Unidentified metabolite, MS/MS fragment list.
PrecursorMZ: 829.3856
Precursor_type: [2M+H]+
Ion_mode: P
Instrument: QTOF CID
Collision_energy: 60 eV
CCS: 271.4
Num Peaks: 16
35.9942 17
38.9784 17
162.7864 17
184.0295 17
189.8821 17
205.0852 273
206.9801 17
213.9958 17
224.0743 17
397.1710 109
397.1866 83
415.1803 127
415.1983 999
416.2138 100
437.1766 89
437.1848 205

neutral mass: 414.1903
fragments: 397.1866 C21H25N4O4+, 205.0852 C12H13O3+
formula: C21H26N4O5
rdbe: 11
smiles: O=C(Nc1ccn(CC(=O)N2CCOCC2)n1)c1cccc(OCC2CCCO2)c1
